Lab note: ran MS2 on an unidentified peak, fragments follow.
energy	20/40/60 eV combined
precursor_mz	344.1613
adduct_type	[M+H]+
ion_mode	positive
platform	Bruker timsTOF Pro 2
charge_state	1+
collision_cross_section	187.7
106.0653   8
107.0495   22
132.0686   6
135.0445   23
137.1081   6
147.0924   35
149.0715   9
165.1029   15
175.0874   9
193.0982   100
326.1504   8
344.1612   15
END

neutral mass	343.1532
fragments	193.0982 C10H13N2O2+; 147.0924 C9H11N2+; 135.0445 C8H7O2+
formula	C18H21N3O4
rdbe	10
smiles	Cn1cc(C(=O)NCc2ccc(C(=O)O)cc2)c(C2CCOCC2)n1
name	4-({[1-methyl-3-(oxan-4-yl)-1H-pyrazol-4-yl]formamido}methyl)benzoic acid
